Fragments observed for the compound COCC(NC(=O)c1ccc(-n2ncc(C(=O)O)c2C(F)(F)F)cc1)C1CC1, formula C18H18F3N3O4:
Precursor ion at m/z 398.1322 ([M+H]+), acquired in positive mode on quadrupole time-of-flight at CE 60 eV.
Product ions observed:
- MEDIUM (5-30%): 170.025 209.032 235.032
- TALL (30-100%): 152.032 159.036 191.042 255.038 283.034
